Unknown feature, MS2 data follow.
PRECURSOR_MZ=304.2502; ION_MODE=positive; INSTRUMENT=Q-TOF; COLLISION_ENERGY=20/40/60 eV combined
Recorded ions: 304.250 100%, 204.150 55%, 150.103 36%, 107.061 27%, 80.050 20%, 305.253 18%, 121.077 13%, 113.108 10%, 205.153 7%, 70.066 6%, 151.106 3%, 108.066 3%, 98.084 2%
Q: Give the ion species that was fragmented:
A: [M+H]+
Q: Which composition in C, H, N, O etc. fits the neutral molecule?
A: C17H29N5
Q: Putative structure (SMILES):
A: CN1CCN(CC2CCCN(Cc3ccnc(N)c3)C2)CC1
